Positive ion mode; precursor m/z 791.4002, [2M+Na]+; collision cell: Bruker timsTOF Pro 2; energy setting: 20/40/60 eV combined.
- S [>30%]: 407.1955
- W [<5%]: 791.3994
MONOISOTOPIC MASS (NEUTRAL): 384.2049. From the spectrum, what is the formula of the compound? C22H28N2O4.
